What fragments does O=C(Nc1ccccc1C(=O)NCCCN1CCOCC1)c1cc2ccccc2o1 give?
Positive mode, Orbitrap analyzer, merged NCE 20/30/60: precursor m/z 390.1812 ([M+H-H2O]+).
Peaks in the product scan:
126.0907 (64), 128.1063 (323), 247.0864 (144), 275.0814 (372), 303.1124 (999), 390.1808 (828)
